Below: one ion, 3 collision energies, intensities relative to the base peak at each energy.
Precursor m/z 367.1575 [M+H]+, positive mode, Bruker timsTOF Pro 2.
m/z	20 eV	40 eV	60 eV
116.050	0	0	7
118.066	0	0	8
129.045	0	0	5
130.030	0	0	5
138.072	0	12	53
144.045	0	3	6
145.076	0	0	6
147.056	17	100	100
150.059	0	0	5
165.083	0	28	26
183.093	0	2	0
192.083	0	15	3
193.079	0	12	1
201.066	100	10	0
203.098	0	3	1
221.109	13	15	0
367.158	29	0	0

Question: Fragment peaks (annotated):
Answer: 221.109 C12H14FN2O+; 201.066 C11H9N2O2+; 193.079 C10H10FN2O+; 192.083 C11H11FNO+; 165.083 C9H10FN2+; 138.072 C8H9FN+
Question: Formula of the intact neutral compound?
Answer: C20H19FN4O2
Question: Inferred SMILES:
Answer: O=C(CCn1cnc2ccccc2c1=O)Nc1ccc2c(c1F)CCNC2
